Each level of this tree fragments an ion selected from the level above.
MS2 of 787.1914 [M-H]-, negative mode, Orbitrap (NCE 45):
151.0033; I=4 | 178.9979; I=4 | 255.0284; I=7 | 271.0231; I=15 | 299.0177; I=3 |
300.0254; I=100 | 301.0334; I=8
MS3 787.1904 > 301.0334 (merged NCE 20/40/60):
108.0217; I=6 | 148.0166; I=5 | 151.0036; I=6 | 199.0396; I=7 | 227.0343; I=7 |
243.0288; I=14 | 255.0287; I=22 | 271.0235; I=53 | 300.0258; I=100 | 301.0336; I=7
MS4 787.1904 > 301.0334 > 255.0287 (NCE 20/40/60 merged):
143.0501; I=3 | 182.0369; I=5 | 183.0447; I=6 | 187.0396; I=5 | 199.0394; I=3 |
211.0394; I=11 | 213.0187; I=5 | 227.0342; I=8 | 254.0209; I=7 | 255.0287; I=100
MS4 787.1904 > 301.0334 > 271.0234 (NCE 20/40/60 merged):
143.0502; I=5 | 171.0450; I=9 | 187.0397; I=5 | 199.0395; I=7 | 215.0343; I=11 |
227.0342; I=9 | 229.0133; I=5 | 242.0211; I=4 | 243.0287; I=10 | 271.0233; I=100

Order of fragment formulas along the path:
C33H39O22- -(C18H30O15)-> C15H9O7- -(CH2O2)-> C14H7O5-
C33H39O22- -(C18H30O15)-> C15H9O7- -(CH2O)-> C14H7O6-
{"formula": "C33H40O22", "smiles": "O=c1c(OC2OC(CO)C(O)C(O)C2OC2OC(CO)C(O)C(O)C2OC2OC(CO)C(O)C(O)C2O)c(-c2ccc(O)c(O)c2)oc2cc(O)cc(O)c12"}
